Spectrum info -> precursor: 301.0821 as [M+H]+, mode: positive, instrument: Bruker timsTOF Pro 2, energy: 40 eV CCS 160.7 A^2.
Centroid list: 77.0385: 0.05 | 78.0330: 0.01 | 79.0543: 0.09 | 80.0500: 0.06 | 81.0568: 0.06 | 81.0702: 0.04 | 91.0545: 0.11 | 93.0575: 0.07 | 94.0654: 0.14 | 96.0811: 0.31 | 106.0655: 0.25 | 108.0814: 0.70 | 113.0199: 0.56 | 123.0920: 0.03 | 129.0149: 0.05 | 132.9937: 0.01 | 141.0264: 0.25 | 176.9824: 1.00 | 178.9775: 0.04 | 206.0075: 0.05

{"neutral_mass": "300.0744", "precursor_ion": "C13H15F2N2O2S+", "fragments": "176.9824 C6H3F2O2S+; 113.0199 C6H3F2+; 106.0655 C7H8N+; 96.0811 C6H10N+; 94.0654 C6H8N+; 93.0575 C6H7N+; 80.0500 C5H6N+; 79.0543 C6H7+", "diagnostic_ions": "77.0385 = phenyl", "formula": "C13H14F2N2O2S", "rdbe": "7", "groups": "nitrile, sulfonamide, benzene ring, aryl fluoride", "smiles": "N#CCCN(CC1CC1)S(=O)(=O)c1cccc(F)c1F", "name": "N-(2-cyanoethyl)-N-(cyclopropylmethyl)-2,3-difluorobenzene-1-sulfonamide"}
